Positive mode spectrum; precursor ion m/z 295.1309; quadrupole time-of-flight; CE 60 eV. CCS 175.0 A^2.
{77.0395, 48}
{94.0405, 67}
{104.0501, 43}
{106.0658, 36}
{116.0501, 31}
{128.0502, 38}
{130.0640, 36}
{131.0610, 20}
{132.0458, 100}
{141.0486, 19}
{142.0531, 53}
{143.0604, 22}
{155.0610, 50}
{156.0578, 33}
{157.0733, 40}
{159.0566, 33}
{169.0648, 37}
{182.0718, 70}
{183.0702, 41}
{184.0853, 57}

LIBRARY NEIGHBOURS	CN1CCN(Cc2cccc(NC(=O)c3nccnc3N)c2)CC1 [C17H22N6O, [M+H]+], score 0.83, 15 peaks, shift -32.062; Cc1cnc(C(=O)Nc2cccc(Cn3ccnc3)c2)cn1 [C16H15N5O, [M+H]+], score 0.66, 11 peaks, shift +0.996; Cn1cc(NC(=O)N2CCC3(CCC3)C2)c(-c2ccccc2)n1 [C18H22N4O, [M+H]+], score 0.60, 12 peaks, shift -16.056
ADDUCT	[M+H]+
FORMULA	C15H14N6O
FRAGMENTS	182.0718 C11H8N3+, 155.0610 C10H7N2+, 132.0458 C8H6NO+, 116.0501 C8H6N+, 106.0658 C7H8N+, 104.0501 C7H6N+, 94.0405 C4H4N3+, 77.0395 C6H5+
SMILES	Nc1nccnc1C(=O)Nc1cccc(Cn2ccnc2)c1
NAME	3-amino-N-{3-[(1H-imidazol-1-yl)methyl]phenyl}pyrazine-2-carboxamide
